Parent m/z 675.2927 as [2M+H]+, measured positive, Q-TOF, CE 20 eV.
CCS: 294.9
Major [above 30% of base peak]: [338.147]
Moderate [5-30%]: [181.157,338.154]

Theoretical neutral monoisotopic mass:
337.1426
Formula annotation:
C19H19N3O3
Any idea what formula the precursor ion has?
C38H39N6O6+
